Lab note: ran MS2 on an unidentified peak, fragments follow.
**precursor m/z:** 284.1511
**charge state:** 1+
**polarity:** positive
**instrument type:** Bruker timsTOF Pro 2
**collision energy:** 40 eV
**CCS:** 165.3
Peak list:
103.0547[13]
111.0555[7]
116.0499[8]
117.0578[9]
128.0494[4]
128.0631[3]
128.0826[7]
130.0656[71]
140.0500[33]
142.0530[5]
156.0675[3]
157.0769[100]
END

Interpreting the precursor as [M+H]+ gives M = 284.1511 - 1.0073, i.e. 283.1438 Da.
The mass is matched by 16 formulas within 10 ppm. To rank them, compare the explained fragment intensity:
C15H17N5O +1.8 ppm, 97%
C12H18FN5O2 -2.2 ppm, 48%
C13H22N3O2P -4.0 ppm, 47%
C7H19ClFN9 +0.8 ppm, 38%
C14H22ClN3O -4.6 ppm, 13%
Highest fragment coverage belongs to C15H17N5O, which deviates by +1.8 ppm and has RDBE 10.
The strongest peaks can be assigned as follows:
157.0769 C10H9N2+, loss of C5H9N3O
156.0675 C10H8N2+, loss of C5H10N3O
142.0530 C9H6N2+, loss of C6H12N3O
140.0500 C10H6N+, loss of C5H12N4O
128.0826 C5H10N3O+, loss of C10H8N2
128.0494 C9H6N+, loss of C6H12N4O
111.0555 C5H7N2O+, loss of C10H11N3
Matched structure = N-[(3-phenyl-1H-pyrazol-4-yl)methyl]-5-propyl-1,3,4-oxadiazol-2-amine, C15H17N5O, CCCc1nnc(NCc2c[nH]nc2-c2ccccc2)o1
